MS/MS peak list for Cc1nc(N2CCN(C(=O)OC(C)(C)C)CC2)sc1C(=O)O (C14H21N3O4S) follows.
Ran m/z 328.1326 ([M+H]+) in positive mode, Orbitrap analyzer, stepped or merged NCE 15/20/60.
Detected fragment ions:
Mass INTENSITY
57.0698 13
70.0650 16
141.0481 6
159.0223 3
185.0379 47
211.0536 4
228.0800 43
272.0697 100
